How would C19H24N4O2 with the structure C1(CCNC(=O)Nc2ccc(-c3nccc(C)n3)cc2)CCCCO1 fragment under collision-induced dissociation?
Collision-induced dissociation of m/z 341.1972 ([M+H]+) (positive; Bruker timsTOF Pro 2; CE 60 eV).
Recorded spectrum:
Major: 145.040, 186.103, 212.082 | Moderate: 119.061, 128.050, 129.045, 169.077, 184.087
